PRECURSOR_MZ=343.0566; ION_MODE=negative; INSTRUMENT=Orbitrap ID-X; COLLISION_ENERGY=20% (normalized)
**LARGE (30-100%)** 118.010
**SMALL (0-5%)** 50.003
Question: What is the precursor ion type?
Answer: [M-H]-
Question: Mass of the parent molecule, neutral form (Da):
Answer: 344.0642
Question: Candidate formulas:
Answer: C11H13ClN6O5 (+0.8 ppm), C14H14F2N2O4S (-1.0 ppm), C15H18FO4PS (-2.5 ppm), C11H9N10O2P (-2.6 ppm); 62 CHNOPSFCl formulas within 5 ppm
Question: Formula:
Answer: C14H14F2N2O4S
Question: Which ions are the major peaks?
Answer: 118.010 C4H2F2NO-
Question: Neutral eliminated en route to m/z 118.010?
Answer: C10H11NO3S
Question: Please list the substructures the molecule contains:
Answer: sulfonamide; benzene ring
Question: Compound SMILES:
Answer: O=S(=O)(NCc1cc(C(F)F)on1)c1ccc2c(c1)CCCO2
